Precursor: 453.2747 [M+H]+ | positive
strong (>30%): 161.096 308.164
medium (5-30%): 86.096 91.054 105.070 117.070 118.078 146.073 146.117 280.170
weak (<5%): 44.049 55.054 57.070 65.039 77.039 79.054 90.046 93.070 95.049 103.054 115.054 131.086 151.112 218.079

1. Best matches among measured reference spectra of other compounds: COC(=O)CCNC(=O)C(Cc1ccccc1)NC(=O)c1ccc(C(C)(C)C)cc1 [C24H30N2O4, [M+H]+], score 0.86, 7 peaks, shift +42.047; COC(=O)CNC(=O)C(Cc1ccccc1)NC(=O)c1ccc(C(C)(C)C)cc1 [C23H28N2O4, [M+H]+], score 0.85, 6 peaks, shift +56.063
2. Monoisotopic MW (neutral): 452.2675
3. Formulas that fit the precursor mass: C27H36N2O4 (-0.2 ppm), C18H38FN6O4P (-0.4 ppm), C15H36F4N8OS (+1.2 ppm), C23H40F3O3P (+1.6 ppm), C20H41FN4O2S2 (+4.3 ppm); 42 CHNOPSFCl formulas within 5 ppm
4. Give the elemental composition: C27H36N2O4
5. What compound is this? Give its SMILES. COC(=O)C(CC(C)C)NC(=O)C(Cc1ccccc1)NC(=O)c1ccc(C(C)(C)C)cc1
6. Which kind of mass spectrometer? Orbitrap ID-X, MSn scans merged into one pseudo-MS2
7. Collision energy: NCE 15/20/40/60 merged
